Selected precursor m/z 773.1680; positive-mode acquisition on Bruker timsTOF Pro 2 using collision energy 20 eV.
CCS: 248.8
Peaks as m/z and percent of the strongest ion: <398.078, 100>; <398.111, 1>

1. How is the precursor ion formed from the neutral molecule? [2M+Na]+
2. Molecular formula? C17H17N3O5S
3. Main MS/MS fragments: 398.078 C17H17N3NaO5S+
